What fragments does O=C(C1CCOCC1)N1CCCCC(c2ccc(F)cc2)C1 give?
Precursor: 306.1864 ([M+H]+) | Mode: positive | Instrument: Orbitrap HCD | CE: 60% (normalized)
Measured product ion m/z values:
# major (>30%)
67.0538, 109.0444
# moderate (5-30%)
41.0384, 43.0177, 55.0539, 57.0696, 69.0695, 85.0644, 91.0538, 135.0600, 149.0757, 194.1336
